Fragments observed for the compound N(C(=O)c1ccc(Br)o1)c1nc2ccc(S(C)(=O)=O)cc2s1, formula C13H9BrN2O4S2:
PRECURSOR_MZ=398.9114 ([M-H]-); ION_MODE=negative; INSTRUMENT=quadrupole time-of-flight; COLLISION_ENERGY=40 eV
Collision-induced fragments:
# > 30 %
78.9193 226.9962
# 5–30 %
319.9248 148.0089 239.9991 250.9986 319.9300
# ≤ 5 %
262.9941 211.9821 159.0328
